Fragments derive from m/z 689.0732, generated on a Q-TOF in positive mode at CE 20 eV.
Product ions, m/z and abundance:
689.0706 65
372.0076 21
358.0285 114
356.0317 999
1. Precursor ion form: [2M+Na]+
2. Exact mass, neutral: 333.0417
3. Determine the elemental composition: C12H13F2N3O2S2
